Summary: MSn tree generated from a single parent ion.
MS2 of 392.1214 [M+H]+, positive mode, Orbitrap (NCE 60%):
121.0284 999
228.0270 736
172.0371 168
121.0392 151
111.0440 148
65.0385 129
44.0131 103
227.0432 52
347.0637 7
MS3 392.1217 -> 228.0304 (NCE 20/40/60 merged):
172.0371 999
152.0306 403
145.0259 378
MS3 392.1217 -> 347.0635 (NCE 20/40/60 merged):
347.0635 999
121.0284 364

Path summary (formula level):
C19H17F3N3O3+ -(C2H7N)-> C17H10F3N2O3+
Which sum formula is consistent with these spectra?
C19H16F3N3O3
SMILES:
CCNC(=O)c1ccc(NC(=O)c2cc3c(C(F)(F)F)cc(C)nc3o2)cc1
